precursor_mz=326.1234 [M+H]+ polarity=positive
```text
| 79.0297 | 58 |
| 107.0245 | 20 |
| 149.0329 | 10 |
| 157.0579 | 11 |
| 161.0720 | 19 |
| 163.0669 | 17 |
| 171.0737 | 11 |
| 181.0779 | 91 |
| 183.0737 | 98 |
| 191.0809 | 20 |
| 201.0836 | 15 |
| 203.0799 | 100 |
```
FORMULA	C14H14F3N5O
FRAGMENTS	203.0799 C9H10F3N2+, 191.0809 C8H10F3N2+, 163.0669 C9H8FN2+, 161.0720 C9H9N2O+, 107.0245 C5H3N2O+
GROUPS	amide, piperidine, imidazole, trifluoromethyl
SMILES	O=C(c1cnccn1)N1CCCC(c2ncc(C(F)(F)F)[nH]2)C1
INSTRUMENT	Bruker timsTOF Pro 2
COLLISION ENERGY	40 eV
CCS	167.7
